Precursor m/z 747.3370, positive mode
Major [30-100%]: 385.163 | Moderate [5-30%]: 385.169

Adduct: [2M+Na]+
Formula: C21H22N4O2
Instrument: Bruker timsTOF Pro 2
Collision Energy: 20 eV
Ccs: 266.1
